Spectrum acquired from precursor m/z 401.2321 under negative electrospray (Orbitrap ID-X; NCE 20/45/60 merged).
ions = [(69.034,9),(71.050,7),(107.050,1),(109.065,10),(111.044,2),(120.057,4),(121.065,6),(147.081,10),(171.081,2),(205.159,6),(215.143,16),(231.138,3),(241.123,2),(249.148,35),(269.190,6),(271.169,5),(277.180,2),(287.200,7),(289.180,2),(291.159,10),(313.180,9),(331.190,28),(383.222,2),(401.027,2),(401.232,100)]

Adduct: [M-H]-
Candidate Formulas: C17H37ClF2N4S (-0.4 ppm), C22H36F2O2S (-2.6 ppm), C12H35ClN10OS (-2.7 ppm), C24H34O5 (-3.1 ppm), C20H35F5S (+3.5 ppm); 30 CHNOPSFCl formulas within 5 ppm
Formula: C24H34O5
Fragments: 331.190 C20H27O4-; 249.148 C15H21O3-; 215.143 C15H19O-
Class: Steroids and steroid derivatives / Bile acids, alcohols and derivatives
Groups: carboxylic acid, ketone, steroid-type tetracycle
Smiles: CC(CCC(=O)O)C1CCC2C3C(=O)CC4CC(=O)CCC4(C)C3CC(=O)C12C
Name: dehydrocholic acid
